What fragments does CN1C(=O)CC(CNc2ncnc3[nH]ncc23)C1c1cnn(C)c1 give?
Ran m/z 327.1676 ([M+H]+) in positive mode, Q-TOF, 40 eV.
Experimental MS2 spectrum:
[93.0454,2] <C5H5N2+>
[95.0607,20] <C5H7N2+>
[110.0606,3] <C6H8NO+>
[119.0359,2] <C5H3N4+>
[121.0511,5] <C5H5N4+>
[121.0764,11] <C7H9N2+>
[123.0914,2] <C7H11N2+>
[133.0760,10] <C8H9N2+>
[135.0919,10] <C8H11N2+>
[136.0624,4] <C5H6N5+>
[148.0623,100] <C6H6N5+>
[161.0715,12] <C9H9N2O+>
[180.1135,8] <C9H14N3O+>
[192.1132,6] <C10H14N3O+>
CCS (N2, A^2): 180.2
